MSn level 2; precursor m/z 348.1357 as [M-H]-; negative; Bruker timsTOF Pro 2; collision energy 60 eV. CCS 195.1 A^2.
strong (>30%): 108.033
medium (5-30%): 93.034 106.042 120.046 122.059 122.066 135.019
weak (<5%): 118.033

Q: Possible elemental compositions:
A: C20H19N3O3 (+1.0 ppm), C17H20FN3O4 (-2.3 ppm), C17H26ClF2NS (-3.7 ppm), C18H24NO4P (-3.8 ppm), C11H22F3N3O6 (-8.9 ppm); 65 CHNOPSFCl formulas within 10 ppm
Q: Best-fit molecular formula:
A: C20H19N3O3
Q: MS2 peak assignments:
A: 135.019 C6H3N2O2-, 120.046 C7H6NO-, 108.033 C5H4N2O-, 106.042 C5H4N3-, 93.034 C6H5O-
Q: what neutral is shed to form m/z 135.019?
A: C14H15NO
Q: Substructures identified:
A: phenol; urea; benzene ring; pyridine
Q: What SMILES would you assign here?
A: O=C(NCc1cccc(O)c1)Nc1ccc(OCc2ccccc2)nc1
